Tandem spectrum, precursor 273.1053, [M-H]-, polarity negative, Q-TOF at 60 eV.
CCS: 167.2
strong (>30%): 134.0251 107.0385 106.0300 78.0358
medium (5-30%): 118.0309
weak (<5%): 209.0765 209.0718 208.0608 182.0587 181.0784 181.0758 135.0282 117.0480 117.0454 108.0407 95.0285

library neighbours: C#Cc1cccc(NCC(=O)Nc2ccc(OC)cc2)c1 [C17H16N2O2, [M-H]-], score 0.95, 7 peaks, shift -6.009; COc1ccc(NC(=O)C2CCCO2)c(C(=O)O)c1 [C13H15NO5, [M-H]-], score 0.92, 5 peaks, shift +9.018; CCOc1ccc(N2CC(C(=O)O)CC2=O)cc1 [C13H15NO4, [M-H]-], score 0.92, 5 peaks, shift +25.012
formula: C15H15FN2O2
rdbe: 9
smiles: COc1ccc(NC(=O)CNc2ccccc2F)cc1
